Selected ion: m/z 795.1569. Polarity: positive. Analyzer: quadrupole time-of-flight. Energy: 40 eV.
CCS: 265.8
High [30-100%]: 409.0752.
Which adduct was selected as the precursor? [2M+Na]+
Monoisotopic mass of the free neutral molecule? 386.0849
What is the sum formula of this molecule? C18H15FN4O3S
